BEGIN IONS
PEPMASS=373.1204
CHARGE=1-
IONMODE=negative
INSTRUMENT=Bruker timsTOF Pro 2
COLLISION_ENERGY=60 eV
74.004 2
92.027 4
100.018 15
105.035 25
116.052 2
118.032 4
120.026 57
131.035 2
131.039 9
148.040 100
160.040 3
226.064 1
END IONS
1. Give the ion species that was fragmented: [M+HCOO]-
2. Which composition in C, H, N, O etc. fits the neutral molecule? C18H17FN2O3
3. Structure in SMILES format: CC(O)CNC(=O)c1cccc(OCc2ccc(C#N)c(F)c2)c1
4. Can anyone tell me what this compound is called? 3-[(4-cyano-3-fluorophenyl)methoxy]-N-(2-hydroxypropyl)benzamide
